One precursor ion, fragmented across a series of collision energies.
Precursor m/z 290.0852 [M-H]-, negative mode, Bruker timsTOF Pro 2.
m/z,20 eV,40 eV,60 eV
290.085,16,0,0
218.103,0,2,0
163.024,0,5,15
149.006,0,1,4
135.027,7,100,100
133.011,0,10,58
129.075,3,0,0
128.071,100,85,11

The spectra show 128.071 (C6H10NO2-) as the strongest signal at low energy, with 135.027 (C8H7S-) taking its place at high energy.
Fragment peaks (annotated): 135.027 C8H7S-, 133.011 C8H5S-, 128.071 C6H10NO2-
Provide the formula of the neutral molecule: C15H17NO3S
Resolved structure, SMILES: O=C(O)C1CCN(C(=O)C2CSc3ccccc32)CC1
Structure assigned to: 1-(2,3-dihydro-1-benzothiophene-3-carbonyl)piperidine-4-carboxylic acid
